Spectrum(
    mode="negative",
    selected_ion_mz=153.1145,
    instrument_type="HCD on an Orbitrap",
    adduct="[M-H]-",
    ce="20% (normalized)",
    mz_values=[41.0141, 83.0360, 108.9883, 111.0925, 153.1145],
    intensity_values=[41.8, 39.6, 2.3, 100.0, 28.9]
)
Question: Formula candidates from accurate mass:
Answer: C7H14N4 (-0.5 ppm)
Question: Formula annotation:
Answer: C7H14N4
Question: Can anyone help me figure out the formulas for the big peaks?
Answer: 111.0925 C6H11N2-, 83.0360 C2H3N4-, 41.0141 CHN2-
Question: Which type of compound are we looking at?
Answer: Organic nitrogen compounds > Organonitrogen compounds > Guanidines
Question: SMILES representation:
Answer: C(#N)NC(N)=NC(C)(C)CC
Question: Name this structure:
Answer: Guancydine
